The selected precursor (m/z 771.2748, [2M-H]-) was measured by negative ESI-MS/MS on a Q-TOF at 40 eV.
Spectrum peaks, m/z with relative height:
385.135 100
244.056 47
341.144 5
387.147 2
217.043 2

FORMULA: C19H22N4O3S
PRECURSOR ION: C38H43N8O6S2-
FRAGMENTS: 244.056 C12H10N3OS-
SMILES: CCC1(CNC(=O)Nc2nc(-c3ccc4c(c3)CCC(=O)N4)cs2)COC1
NAME: 3-[(3-ethyloxetan-3-yl)methyl]-1-[4-(2-oxo-1,2,3,4-tetrahydroquinolin-6-yl)-1,3-thiazol-2-yl]urea
